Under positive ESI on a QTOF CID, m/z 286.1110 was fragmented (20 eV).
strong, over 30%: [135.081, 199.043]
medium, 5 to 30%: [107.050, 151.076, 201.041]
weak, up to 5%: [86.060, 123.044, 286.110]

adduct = [M+H]+
formula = C13H19NO4S
name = 4-(2-ethoxy-4-methylbenzenesulfonyl)morpholine
smiles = CCOc1cc(C)ccc1S(=O)(=O)N1CCOCC1
